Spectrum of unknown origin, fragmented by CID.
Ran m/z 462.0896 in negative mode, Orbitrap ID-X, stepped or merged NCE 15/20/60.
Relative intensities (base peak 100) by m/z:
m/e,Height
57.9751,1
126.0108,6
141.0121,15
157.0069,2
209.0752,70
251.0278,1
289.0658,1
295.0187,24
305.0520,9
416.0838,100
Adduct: [M+HCOO]-
Neutral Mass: 417.0914
Precursor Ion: C21H21ClN3O5S-
Fragments: 416.0838 C20H19ClN3O3S-, 209.0752 C10H13N2OS-
Neutral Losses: CH2O2 (formic acid from the adduct) to 416.0838
Formula: C20H20ClN3O3S
Rdbe: 12
Groups: imide, methoxy, benzene ring, aryl chloride
Smiles: COc1ccc(CN(C(=S)NC)C2CC(=O)N(c3ccc(Cl)cc3)C2=O)cc1
